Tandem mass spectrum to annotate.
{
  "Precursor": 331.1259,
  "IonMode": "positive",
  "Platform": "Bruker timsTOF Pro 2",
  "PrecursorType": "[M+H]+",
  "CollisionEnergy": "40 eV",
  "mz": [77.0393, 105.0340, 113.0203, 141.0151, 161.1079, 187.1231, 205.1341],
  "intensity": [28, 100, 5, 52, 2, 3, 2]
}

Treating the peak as [M+H]+ leaves a neutral of 331.1259 - 1.0073 = 330.1186 Da.
66 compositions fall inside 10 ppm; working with C18H16F2N2O2 (+1.9 ppm; RDBE 11).
Diagnostic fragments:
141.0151 C7H3F2O+, loss of C11H14N2O
113.0203 C6H3F2+, loss of C12H14N2O2
105.0340 C7H5O+, loss of C11H12F2N2O; benzoyl
In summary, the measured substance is O=C(c1ccccc1)N1CCN(C(=O)c2ccc(F)cc2F)CC1, of composition C18H16F2N2O2.
